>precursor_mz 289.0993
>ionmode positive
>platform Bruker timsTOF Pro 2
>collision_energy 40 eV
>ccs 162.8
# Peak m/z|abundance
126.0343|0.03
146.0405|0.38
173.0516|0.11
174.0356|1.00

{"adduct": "[M+H]+", "neutral_mass": "288.0910", "precursor_ion": "C15H14FN2O3+", "fragments": "174.0356 C10H5FNO+, 173.0516 C10H6FN2+, 146.0405 C9H5FN+, 126.0343 C9H4N+", "formula": "C15H13FN2O3", "rdbe": "10", "groups": "lactone, amide, benzene ring, pyridine, aryl fluoride", "name": "6-fluoro-N-(3-methyl-2-oxooxolan-3-yl)quinoline-8-carboxamide", "smiles": "CC1(NC(=O)c2cc(F)cc3cccnc23)CCOC1=O"}
